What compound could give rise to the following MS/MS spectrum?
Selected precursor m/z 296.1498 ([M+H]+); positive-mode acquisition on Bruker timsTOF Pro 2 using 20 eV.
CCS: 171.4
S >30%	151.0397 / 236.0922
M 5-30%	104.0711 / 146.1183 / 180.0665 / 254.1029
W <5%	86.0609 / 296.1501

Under [M+H]+, neutral M equals 296.1498 - 1.0073 = 295.1425 Da.
Tolerance 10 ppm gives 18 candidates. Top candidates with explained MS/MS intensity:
C8H21N7O3S -0.5 ppm, 56%
C15H21NO5 +1.9 ppm, 100%
C13H23F2NO2S +2.6 ppm, 100%
Equal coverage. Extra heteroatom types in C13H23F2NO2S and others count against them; C15H21NO5 stands (+1.9 ppm, RDBE 6).
Which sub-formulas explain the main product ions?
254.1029 C12H16NO5+, loss of propene (C3H6)
236.0922 C12H14NO4+, loss of C3H8O
180.0665 C9H10NO3+, loss of C6H12O2
151.0397 C8H7O3+, loss of C7H15NO2
146.1183 C7H16NO2+, loss of C8H6O3
104.0711 C4H10NO2+, loss of C11H12O3
Fragment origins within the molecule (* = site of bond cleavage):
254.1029 *OC(=O)C(C)CNC(=O)c1cc(OC)ccc1O
236.0922 *C(=O)C(C)CNC(=O)c1cc(OC)ccc1O
180.0665 *CNC(=O)c1cc(OC)ccc1O
151.0397 *C(=O)c1cc(OC)ccc1O
Solution: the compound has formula C15H21NO5 and SMILES COc1ccc(O)c(C(=O)NCC(C)C(=O)OC(C)C)c1.
Remember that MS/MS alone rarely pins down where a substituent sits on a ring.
